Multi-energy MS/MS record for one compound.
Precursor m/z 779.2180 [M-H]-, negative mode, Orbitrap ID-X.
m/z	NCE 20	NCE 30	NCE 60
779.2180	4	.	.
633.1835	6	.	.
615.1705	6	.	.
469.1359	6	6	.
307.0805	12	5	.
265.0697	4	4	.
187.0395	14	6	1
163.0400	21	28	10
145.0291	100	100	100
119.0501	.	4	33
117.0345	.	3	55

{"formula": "C39H40O17", "class": "Cinnamic acids and derivatives / Hydroxycinnamic acids and derivatives", "name": "Myricadenin A", "smiles": "c1(C=CC(=O)OCC2OC(OC3(CO)OC(CO)C(OC(=O)C=Cc4ccc(O)cc4)C3O)C(OC(=O)C=Cc3ccc(O)cc3)C(O)C2O)ccc(O)cc1"}
